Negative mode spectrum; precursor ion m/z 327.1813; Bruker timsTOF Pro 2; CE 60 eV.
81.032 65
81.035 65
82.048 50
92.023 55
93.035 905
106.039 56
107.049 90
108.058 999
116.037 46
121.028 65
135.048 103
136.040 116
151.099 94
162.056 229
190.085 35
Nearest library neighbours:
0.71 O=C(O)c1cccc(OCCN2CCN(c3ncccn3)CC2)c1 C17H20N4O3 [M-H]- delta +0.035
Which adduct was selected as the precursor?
[M-H]-
Which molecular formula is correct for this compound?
C18H24N4O2
What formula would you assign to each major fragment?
162.056 C9H8NO2-; 151.099 C7H11N4-; 136.040 C7H6NO2-; 108.058 C5H6N3-; 107.049 C7H7O-; 93.035 C6H5O-; 81.035 C5H5O-; 81.032 C5H5O-
Which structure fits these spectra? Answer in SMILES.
CCC(C)Oc1ccccc1C(=O)N1CCN(c2ncc[nH]2)CC1
Identify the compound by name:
1-[2-(butan-2-yloxy)benzoyl]-4-(1H-imidazol-2-yl)piperazine
